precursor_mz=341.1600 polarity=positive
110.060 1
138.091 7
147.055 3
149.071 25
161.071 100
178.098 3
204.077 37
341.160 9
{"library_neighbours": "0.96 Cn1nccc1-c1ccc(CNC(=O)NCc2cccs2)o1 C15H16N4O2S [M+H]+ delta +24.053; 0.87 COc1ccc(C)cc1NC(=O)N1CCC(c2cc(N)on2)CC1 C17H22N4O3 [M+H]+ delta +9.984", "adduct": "[M+H]+", "formula": "C18H20N4O3", "smiles": "CCOc1ccccc1NC(=O)NCc1ccc(-c2ccnn2C)o1", "instrument": "Orbitrap ID-X", "collision_energy": "30% (normalized)"}
